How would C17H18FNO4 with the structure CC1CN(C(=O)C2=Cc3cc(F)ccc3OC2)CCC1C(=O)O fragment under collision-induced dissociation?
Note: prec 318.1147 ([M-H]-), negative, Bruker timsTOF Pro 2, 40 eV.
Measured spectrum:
strong (>30%): 149.0405 [C9H6FO-] 150.0919 [C9H12NO-]
medium (5-30%): 111.0250 [C6H4FO-] 121.0457 [C8H6F-] 124.0316 125.0410 [C7H6FO-] 148.0327 [C9H5FO-] 177.0349
Collision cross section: 191.7
